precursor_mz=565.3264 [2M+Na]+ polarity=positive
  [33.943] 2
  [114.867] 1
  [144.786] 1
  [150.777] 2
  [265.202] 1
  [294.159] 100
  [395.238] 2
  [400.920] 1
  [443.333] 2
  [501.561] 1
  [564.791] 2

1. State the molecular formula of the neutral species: C16H21N3O
2. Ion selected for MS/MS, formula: C32H42N6NaO2+
3. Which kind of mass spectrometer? Bruker timsTOF Pro 2
4. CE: 60 eV
5. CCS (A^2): 247.2
